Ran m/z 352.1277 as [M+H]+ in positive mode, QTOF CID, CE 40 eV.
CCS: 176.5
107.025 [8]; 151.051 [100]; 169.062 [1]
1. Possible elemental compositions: C14H26ClN3OS2 (-0.5 ppm), C17H16F3N3O2 (+2.7 ppm), C11H18F5N3O4 (-3.8 ppm), C13H25Cl2F2NO3 (+7.0 ppm), C10H22FNO11 (+7.8 ppm); 78 CHNOPSFCl formulas within 10 ppm
2. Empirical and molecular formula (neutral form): C17H16F3N3O2
3. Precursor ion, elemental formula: C17H17F3N3O2+
4. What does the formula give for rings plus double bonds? 10
5. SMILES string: O=C(c1cn2c(n1)COCC2)N1CCc2cccc(C(F)(F)F)c2C1
